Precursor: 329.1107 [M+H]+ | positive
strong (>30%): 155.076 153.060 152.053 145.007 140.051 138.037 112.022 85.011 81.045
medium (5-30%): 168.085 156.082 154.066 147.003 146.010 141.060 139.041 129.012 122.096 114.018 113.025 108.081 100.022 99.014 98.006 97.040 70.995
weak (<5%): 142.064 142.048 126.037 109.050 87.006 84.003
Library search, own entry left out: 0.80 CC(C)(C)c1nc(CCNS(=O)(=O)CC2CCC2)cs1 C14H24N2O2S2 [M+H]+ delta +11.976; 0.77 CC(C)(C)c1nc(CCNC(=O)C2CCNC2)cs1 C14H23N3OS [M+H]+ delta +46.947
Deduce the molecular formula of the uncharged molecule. C13H20N4O2S2
Label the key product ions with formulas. 155.076 C8H13NS+; 153.060 C8H11NS+; 152.053 C8H10NS+; 145.007 C4H5N2O2S+; 140.051 C7H10NS+; 138.037 C7H8NS+; 112.022 C5H6NS+; 81.045 C4H5N2+
Q: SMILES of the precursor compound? Cn1cc(S(=O)(=O)NCCc2csc(C(C)(C)C)n2)cn1
Instrument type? Bruker timsTOF Pro 2
CE: 60 eV
Collision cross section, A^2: 172.4
